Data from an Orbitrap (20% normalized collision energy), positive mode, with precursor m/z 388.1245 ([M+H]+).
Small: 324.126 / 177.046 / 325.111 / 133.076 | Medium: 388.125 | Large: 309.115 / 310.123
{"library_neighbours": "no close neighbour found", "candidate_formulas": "C26H14FN3 (+0.1 ppm), C15H19F2N5O3S (-1.1 ppm), C18H18FN5O2S (+1.8 ppm); 64 CHNOPSFCl formulas within 5 ppm", "formula": "C18H18FN5O2S", "precursor_ion": "C18H19FN5O2S+", "fragments": "310.123 C17H15FN4O+, 309.115 C17H14FN4O+", "smiles": "COc1cc(F)ccc1-c1ncnc(Nc2cccc(CS(C)(=N)=O)c2)n1", "name": "Atuveciclib"}
